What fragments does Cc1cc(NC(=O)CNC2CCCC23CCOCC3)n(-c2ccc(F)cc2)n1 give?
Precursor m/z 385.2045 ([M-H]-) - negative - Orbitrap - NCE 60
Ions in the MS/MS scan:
41.9981 [2] / 65.0141 [10] / 110.0409 [5] / 122.0359 [10] / 159.0364 [22] / 180.0568 [5] / 190.0788 [100] / 198.0677 [4] / 200.0633 [5] / 385.2067 [8]
